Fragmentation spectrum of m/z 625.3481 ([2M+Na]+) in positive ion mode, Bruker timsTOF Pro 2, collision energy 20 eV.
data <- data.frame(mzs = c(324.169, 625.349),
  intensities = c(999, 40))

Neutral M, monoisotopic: 301.1790
Formula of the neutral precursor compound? C17H23N3O2
What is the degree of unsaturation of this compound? 8
